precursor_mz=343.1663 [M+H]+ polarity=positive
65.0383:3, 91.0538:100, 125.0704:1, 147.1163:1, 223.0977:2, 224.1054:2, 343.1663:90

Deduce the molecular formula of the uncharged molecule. C20H18N6. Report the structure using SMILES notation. c1ccc(Cn2nnc3c(N4CCCc5ccccc54)ncnc32)cc1. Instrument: Orbitrap ID-X. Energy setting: merged NCE 20/45/60.
